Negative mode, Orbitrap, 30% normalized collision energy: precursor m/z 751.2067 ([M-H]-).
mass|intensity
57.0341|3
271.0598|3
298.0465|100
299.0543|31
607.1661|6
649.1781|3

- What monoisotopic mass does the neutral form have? 752.2164
- Annotated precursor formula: C34H39O19-
- Main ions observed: 607.1661 C28H31O15-, 299.0543 C16H11O6-, 298.0465 C16H10O6-
- Annotation, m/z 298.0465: C16H10O6-
- Loss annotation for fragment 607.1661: C6H8O4
- Proposed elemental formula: C34H40O19
- Rings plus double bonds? 15
- What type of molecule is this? Flavonoids / Flavonoid glycosides
- Detected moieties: carboxylic acid; ester; phenol; alcohol; methoxy; glycoside; benzene ring
- What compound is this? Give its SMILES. COc1cc(O)c2c(=O)c(OC3OC(COC(=O)CC(C)(O)CC(=O)O)C(OC4OC(C)C(O)C(O)C4O)C(O)C3O)c(-c3ccc(O)cc3)oc2c1
